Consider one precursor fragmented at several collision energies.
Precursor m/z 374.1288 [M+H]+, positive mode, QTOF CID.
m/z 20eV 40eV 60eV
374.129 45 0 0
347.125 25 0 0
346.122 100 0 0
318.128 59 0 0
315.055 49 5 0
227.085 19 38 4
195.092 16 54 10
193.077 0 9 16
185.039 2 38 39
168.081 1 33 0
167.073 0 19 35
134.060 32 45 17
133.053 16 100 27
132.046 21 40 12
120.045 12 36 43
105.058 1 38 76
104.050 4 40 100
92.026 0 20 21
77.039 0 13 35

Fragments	315.055 C14H11N4O3S+, 227.085 C10H15N2O2S+, 134.060 C8H8NO+, 132.046 C8H6NO+, 120.045 C7H6NO+, 105.058 C7H7N+, 104.050 C7H6N+, 77.039 C6H5+
Formula	C17H19N5O3S
Smiles	CC(C)NS(=O)(=O)c1ccc(NC(=O)Cn2nnc3ccccc32)cc1
